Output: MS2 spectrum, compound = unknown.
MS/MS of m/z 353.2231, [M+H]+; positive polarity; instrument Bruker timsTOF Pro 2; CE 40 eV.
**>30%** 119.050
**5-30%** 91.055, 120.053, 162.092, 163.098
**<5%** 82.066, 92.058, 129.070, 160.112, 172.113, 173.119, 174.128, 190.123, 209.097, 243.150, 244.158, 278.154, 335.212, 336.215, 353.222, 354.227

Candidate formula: C22H28N2O2. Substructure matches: amide, alcohol, tertiary amine, benzene ring, piperidine. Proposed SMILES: CN(C)C(=O)c1cccc(CN2CCCC(CO)(c3ccccc3)C2)c1. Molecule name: 3-{[3-(hydroxymethyl)-3-phenylpiperidin-1-yl]methyl}-N,N-dimethylbenzamide.
